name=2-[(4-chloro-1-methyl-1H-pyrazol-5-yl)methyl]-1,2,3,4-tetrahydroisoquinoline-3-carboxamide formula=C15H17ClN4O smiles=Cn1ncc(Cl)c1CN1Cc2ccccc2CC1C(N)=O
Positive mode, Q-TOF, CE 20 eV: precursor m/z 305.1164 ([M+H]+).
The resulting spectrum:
m_z = [129.0219,132.0812,175.0871,189.1025,260.0954,305.1170];
i = [1.00,0.05,0.09,0.02,0.38,0.11];
assignment = ["C5H6ClN2+","C9H10N+","C10H11N2O+","C11H13N2O+","C14H15ClN3+","C15H18ClN4O+"]
Ion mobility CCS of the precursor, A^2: 164.7
